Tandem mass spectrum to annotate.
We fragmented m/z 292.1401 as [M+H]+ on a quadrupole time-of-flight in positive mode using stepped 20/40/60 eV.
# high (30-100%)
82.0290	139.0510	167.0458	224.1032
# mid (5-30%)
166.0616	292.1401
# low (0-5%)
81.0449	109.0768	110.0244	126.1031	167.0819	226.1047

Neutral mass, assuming [M+H]+: 292.1401 - 1.0073 = 291.1328 Da.
Q: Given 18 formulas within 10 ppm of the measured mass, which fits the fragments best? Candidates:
C11H19F2N5S -0.3 ppm, 77%
C13H17N5O3 -1.1 ppm, 100%
C8H18ClN9O +1.9 ppm, 100%
C8H20F3N5OS -4.3 ppm, 72%
C11H14FN9 -9.6 ppm, 69%
Tie-break: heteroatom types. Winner C13H17N5O3 (-1.1 ppm, RDBE 8); runner-up C8H18ClN9O needs more element kinds.
MS2 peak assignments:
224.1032 C10H14N3O3+, loss of C3H4N2
167.0458 C7H7N2O3+, loss of C6H11N3
166.0616 C7H8N3O2+, loss of C6H10N2O
139.0510 C6H7N2O2+, loss of C7H11N3O
126.1031 C6H12N3+, loss of C7H6N2O3
110.0244 C5H4NO2+, loss of C8H14N4O
82.0290 C4H4NO+, loss of C9H14N4O2
Solution: 2-(3-methyl-2,4-dioxo-1,2,3,4-tetrahydropyrimidin-1-yl)-N-[1-(1H-pyrazol-1-yl)propan-2-yl]acetamide (C13H17N5O3), SMILES CC(Cn1cccn1)NC(=O)Cn1ccc(=O)n(C)c1=O.
